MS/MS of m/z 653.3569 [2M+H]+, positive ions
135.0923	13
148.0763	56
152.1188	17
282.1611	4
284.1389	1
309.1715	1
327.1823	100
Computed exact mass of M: 326.1743. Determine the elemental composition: C18H22N4O2. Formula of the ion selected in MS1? C36H45N8O4+. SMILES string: c1cccc2c1C(C(=O)NCc1cc(C3CC3)n(C)n1)NCCO2. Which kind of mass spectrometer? Bruker timsTOF Pro 2. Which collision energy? 40 eV. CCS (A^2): 253.7.
